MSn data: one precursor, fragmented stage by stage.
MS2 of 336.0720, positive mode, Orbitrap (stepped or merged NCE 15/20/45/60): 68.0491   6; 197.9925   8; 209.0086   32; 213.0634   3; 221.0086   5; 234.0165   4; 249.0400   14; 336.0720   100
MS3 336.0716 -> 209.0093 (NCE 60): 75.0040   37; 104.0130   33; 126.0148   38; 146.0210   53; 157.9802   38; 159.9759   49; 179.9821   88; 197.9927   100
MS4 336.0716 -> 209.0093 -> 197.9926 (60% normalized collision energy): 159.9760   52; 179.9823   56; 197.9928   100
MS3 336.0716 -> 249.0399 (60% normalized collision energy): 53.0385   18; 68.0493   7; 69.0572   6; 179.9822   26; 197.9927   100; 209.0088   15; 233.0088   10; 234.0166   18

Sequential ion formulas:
C13H14ClF3N3O2+ -(C6H9NO2)-> C7H5ClF3N2+
C13H14ClF3N3O2+ -(C3H5NO2)-> C10H9ClF3N2+
1. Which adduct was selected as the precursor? [M+H]+
2. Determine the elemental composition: C13H13ClF3N3O2
3. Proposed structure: O=C1OCCN1C1CCN(c2ncc(C(F)(F)F)cc2Cl)C1
